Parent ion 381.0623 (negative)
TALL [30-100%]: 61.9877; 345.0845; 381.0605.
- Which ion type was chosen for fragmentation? [M+Cl]-
- What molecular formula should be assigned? C18H13F3N2O2
- Losses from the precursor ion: ClH (hydrogen chloride) to 345.0845
- Structure, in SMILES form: O=C(NCc1ccc(-c2ccco2)nc1)c1cccc(C(F)(F)F)c1
- MS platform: Orbitrap ID-X
- Collision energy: 15% (normalized)
